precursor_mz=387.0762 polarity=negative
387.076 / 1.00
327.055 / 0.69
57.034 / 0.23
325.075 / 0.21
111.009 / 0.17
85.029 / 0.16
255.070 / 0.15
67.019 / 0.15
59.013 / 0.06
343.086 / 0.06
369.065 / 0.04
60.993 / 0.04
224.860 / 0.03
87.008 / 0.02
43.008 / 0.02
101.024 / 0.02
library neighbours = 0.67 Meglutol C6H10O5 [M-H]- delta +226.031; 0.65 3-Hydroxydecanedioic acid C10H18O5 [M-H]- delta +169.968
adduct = [M-H]-
formula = C18H22Cl2O5
diagnostic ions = 59.013 = acetate or sugar cross-ring ion
smiles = C(CCCc1ccc(Cl)cc1Cl)CCC1CC(O)(CC(=O)O)C(=O)O1
instrument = Orbitrap ID-X, MSn scans merged into one pseudo-MS2
collision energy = merged NCE 20/30/40/60
